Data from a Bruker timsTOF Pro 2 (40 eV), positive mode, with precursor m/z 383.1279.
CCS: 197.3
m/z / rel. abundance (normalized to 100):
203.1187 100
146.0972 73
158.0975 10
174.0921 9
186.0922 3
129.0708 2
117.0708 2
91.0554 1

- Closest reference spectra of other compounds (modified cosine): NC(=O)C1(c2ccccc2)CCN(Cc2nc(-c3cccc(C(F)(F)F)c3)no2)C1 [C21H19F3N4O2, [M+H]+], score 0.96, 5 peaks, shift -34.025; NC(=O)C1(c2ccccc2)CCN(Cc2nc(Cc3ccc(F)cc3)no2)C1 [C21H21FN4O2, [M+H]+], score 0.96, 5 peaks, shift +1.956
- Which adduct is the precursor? [M+H]+
- Top-ranked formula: C20H19ClN4O2
- Formula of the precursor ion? C20H20ClN4O2+
- Identify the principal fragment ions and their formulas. 203.1187 C12H15N2O+, 174.0921 C11H12NO+, 158.0975 C11H12N+, 146.0972 C10H12N+
- How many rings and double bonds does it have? 13
- Elucidated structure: c1c(Cl)cccc1-c1nnc(CN2CCC(C(N)=O)(c3ccccc3)C2)o1
